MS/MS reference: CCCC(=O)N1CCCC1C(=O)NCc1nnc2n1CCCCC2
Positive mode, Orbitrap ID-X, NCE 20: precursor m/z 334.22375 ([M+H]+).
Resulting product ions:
|| peak || Peak m/z || abundance || ion ||
|| 1 || 70.06471 || 7 || C4H8N+ ||
|| 2 || 140.10655 || 11 || C8H14NO+ ||
|| 3 || 167.12872 || 34 || C8H15N4+ ||
|| 4 || 168.10139 || 9 || C9H14NO2+ ||
|| 5 || 264.18170 || 7 || C13H22N5O+ ||
|| 6 || 316.21274 || 12 || C17H26N5O+ ||
|| 7 || 334.22351 || 100 || C17H28N5O2+ ||
